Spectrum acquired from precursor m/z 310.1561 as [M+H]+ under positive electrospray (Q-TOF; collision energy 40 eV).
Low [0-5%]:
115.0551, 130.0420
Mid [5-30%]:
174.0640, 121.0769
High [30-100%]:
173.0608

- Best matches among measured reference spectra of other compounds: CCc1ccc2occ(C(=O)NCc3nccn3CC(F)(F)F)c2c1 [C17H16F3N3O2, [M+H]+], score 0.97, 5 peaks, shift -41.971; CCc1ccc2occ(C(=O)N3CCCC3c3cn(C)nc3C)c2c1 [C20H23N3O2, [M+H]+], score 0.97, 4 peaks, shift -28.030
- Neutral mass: 309.1477
- Candidate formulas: C18H19N3O2 (+3.5 ppm), C15H20F5N (-9.0 ppm), C23H19N (-9.5 ppm), C8H23N9S2 (-9.6 ppm); 26 CHNOPSFCl formulas within 10 ppm
- What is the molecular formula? C18H19N3O2
- Structural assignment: CCc1ccc2occ(C(=O)NC(C)c3nccc(C)n3)c2c1
